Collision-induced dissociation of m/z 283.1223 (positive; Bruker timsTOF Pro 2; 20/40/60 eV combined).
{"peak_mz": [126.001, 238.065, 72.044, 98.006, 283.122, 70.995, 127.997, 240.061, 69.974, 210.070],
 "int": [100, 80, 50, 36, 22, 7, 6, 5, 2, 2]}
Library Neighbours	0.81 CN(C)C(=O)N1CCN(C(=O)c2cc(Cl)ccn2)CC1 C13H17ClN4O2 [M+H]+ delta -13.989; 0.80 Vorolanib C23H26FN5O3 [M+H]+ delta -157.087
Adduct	[M+H]+
Candidate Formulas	C12H18N4O2S (-0.1 ppm), C7H19ClN8S (+2.9 ppm), C7H13F3N8O (-5.0 ppm), C11H23ClN2O2S (-6.6 ppm), C9H17ClF2N6 (-7.5 ppm); 27 CHNOPSFCl formulas within 10 ppm
Formula	C12H18N4O2S
Neutral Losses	C2H7N (dimethylamine or ethylamine) to 238.065
Smiles	Cc1cc(C(=O)N2CCN(C(=O)N(C)C)CC2)ns1
Name	N,N-dimethyl-4-(5-methyl-1,2-thiazole-3-carbonyl)piperazine-1-carboxamide
